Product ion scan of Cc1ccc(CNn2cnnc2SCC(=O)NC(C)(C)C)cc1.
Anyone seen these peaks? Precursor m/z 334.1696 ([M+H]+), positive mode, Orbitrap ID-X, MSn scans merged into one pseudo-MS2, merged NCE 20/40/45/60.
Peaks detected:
mz,intensity,formula
77.038,10,C6H5+
79.054,11,C6H7+
80.049,8,C5H6N+
92.049,5,
95.049,6,C6H7O+
104.049,7,C7H6N+
107.060,5,
117.057,7,
131.060,16,
132.044,5,
133.076,6,
135.091,38,
159.055,8,
186.091,15,
200.082,100,
